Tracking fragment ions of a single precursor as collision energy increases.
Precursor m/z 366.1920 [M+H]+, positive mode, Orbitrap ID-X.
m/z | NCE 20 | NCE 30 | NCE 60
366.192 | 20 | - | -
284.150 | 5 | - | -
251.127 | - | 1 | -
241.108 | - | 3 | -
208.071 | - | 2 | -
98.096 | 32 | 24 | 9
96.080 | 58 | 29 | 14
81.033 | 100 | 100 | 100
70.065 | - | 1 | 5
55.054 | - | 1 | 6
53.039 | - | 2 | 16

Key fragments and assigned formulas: 98.096 C6H12N+, 96.080 C6H10N+, 81.033 C5H5O+, 53.039 C4H5+
Formula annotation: C20H23N5O2
2D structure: CN1CCC(N(Cc2ccco2)C(=O)c2cccc(-n3cccn3)n2)CC1
